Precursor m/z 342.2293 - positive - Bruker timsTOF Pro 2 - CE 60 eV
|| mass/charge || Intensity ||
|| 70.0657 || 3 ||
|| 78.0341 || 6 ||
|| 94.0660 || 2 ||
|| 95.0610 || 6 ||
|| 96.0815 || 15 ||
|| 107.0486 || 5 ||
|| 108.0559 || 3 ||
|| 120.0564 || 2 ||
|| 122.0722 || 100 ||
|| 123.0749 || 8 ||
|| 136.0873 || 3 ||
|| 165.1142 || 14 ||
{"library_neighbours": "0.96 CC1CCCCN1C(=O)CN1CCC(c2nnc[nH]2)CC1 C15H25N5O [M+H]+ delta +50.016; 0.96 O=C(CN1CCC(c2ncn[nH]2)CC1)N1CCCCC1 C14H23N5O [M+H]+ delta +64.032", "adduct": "[M+H]+", "neutral_mass": "341.2216", "candidate_formulas": "C19H27N5O (+1.4 ppm), C13H29F2N5O3 (-5.3 ppm), C11H28FN7O4 (+9.8 ppm); 19 CHNOPSFCl formulas within 10 ppm", "formula": "C19H27N5O", "smiles": "CC(C)N(Cc1ccccc1)C(=O)CN1CCC(c2nnc[nH]2)CC1"}
